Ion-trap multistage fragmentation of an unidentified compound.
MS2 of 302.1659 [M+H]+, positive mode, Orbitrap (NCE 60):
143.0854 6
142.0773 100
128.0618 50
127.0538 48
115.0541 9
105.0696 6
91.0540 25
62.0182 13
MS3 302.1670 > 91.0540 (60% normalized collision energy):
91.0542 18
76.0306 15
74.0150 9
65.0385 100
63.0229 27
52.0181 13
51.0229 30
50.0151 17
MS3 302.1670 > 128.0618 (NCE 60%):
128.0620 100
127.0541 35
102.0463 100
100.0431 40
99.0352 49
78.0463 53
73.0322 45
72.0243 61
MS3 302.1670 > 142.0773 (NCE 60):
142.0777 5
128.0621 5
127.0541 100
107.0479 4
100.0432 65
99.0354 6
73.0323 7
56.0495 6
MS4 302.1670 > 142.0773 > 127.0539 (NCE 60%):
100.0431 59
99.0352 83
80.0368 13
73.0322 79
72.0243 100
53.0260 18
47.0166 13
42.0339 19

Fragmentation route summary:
C17H21FN3O+ -(C10H14FN3O)-> C7H7+
C17H21FN3O+ -(C12H14O)-> C5H7FN3+
C17H21FN3O+ -(C11H12O)-> C6H9FN3+ -(CH3)-> C5H6FN3+
1. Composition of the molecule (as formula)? C17H20FN3O
2. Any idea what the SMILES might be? CCc1ncnc(NCC2(c3ccccc3)CC(O)C2)c1F
